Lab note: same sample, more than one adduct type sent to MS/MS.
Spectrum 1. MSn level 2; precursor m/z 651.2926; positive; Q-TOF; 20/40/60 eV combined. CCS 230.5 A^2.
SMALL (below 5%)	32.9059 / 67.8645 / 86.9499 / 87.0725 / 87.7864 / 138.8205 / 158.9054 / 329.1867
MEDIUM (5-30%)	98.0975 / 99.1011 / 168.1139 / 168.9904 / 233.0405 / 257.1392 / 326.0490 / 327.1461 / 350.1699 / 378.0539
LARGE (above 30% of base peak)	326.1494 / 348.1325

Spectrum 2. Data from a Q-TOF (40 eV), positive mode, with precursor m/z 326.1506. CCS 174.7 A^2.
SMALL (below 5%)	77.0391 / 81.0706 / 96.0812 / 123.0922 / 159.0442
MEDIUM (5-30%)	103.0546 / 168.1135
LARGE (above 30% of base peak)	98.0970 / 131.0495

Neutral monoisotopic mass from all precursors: 325.1427 from 651.2926 as [2M+H]+, 325.1433 from 326.1506 as [M+H]+.
FORMULA	C18H19N3O3
FRAGMENTS	from the [M+H]+ precursor, 168.1135 C8H14N3O+; 131.0495 C9H7O+; 103.0546 C8H7+; 98.0970 C6H12N+
SMILES	O=C(Cc1coc2ccccc12)N1CCCCCC1c1ncon1
